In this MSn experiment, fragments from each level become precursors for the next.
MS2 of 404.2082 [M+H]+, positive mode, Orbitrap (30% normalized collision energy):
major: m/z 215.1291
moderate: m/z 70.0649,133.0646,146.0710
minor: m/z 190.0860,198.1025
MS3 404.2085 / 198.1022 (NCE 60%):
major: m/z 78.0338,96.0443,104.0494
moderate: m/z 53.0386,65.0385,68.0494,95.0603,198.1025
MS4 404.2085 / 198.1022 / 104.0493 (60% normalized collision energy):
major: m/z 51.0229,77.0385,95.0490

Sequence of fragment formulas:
C23H26N5O2+, minus C11H14N2O2 gives C12H12N3+, minus C5H6N2 gives C7H6N+
1. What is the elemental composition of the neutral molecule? C23H25N5O2
2. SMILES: Cc1cc(C)cc(C(=O)NCC(=O)N2CCCC2c2nc(-c3ccccc3)n[nH]2)c1
